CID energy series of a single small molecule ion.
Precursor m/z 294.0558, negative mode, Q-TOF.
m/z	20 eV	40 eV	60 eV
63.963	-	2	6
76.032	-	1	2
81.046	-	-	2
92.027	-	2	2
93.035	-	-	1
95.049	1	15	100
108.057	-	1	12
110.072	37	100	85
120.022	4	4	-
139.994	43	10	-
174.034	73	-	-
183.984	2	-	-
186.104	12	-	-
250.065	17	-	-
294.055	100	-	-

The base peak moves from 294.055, C12H12N3O4S-, at the lowest energy to 95.049, C6H7O-, at the highest.
{"adduct": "[M-H]-", "fragments": "250.065 C11H12N3O2S-; 174.034 C5H8N3O2S-; 139.994 C4H2N3OS-; 110.072 C5H8N3-; 108.057 C5H6N3-; 95.049 C6H7O-", "formula": "C12H13N3O4S", "smiles": "Cc1cc(NS(=O)(=O)c2cccc(C(=O)O)c2)n(C)n1"}
